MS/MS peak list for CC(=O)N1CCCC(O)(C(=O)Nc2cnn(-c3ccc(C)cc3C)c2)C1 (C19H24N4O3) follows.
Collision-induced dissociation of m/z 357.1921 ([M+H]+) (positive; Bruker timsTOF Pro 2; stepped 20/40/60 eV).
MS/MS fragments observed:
(100.0761 40) <C5H10NO+>
(110.0604 23) <C6H8NO+>
(144.0778 19)
(171.0901 15)
(188.1184 45) <C11H14N3+>
(214.0978 31) <C12H12N3O+>
(315.1821 71) <C17H23N4O2+>
(357.1926 100) <C19H25N4O3+>
Ion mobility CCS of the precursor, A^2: 192.2
